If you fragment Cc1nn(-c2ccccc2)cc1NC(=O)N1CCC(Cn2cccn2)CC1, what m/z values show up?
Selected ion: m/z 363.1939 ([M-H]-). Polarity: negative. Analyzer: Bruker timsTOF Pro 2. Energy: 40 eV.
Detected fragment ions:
67.0308:4[C3H3N2-] 102.0352:3[C7H4N-] 129.0457:5 137.1084:5[C8H13N2-] 157.0408:100 198.0667:16[C11H8N3O-] 363.1935:7[C20H23N6O-]
